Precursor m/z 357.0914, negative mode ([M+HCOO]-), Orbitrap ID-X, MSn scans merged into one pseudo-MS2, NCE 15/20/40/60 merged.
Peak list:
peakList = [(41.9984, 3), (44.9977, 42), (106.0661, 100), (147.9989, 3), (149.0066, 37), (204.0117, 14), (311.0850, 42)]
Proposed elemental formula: C17H16N2O2S. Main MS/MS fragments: 311.0850 C17H15N2O2S-; 204.0117 C10H6NO2S-; 149.0066 C8H5OS-; 147.9989 C8H4OS-; 106.0661 C7H8N-; 41.9984 CNO-. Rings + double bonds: 11. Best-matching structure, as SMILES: Cc1ccccc1NC(=O)NCc1cc(-c2ccoc2)cs1.
